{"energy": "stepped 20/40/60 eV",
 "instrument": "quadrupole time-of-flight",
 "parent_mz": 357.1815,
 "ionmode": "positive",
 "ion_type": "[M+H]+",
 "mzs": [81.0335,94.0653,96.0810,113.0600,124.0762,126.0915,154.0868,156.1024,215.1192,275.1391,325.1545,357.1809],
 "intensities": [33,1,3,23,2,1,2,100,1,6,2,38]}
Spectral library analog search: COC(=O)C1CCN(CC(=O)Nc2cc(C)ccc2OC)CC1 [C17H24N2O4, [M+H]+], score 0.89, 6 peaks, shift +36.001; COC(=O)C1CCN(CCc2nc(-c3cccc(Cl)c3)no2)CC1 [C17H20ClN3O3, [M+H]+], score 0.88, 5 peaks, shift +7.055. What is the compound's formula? C20H24N2O4. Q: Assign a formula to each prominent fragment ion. 275.1391 C15H19N2O3+; 156.1024 C8H14NO2+; 113.0600 C6H9O2+; 96.0810 C6H10N+; 81.0335 C5H5O+. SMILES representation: COC(=O)C1CCN(CC(=O)N(Cc2ccco2)c2ccccc2)CC1.
